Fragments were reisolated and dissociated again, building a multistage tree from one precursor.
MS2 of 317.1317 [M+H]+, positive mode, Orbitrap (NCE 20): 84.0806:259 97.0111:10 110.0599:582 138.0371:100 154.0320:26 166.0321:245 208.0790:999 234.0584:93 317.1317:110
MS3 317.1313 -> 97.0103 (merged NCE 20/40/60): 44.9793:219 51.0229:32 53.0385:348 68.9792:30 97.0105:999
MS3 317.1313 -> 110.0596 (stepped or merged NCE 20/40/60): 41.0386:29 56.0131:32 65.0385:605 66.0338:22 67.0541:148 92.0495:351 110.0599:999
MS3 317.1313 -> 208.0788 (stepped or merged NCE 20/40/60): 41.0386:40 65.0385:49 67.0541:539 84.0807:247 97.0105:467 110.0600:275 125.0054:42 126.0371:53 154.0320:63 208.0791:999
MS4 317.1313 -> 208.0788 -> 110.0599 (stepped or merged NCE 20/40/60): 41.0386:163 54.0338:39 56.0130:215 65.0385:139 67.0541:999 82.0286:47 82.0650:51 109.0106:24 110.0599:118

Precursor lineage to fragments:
C17H21N2O2S+ -(C12H16N2O2)-> C5H5S+
C17H21N2O2S+ -(C11H13NOS)-> C6H8NO+
C17H21N2O2S+ -(C6H7NO)-> C11H14NOS+ -(C5H6S)-> C6H8NO+
1. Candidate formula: C17H20N2O2S
2. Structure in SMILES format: Cc1cccc(OC2CCN(C(=O)Cc3cccs3)CC2)n1
